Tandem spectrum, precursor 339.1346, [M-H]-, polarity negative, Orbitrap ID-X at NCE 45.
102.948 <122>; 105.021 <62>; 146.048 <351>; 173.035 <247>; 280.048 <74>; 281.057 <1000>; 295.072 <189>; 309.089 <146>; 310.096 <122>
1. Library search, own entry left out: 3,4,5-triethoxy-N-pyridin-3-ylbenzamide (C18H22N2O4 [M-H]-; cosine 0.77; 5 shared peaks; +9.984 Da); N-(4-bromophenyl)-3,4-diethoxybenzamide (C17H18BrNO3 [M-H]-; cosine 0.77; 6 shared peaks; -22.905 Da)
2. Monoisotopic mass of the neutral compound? 340.1423
3. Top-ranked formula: C19H20N2O4
4. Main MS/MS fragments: 310.096 C17H14N2O4-; 309.089 C17H13N2O4-; 295.072 C16H11N2O4-; 281.057 C15H9N2O4-; 280.048 C15H8N2O4-; 173.035 C9H5N2O2-; 146.048 C8H6N2O-
5. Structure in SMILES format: CCOc1ccc(C(=O)Nc2ccc3c(c2)CC(=O)N3)cc1OCC
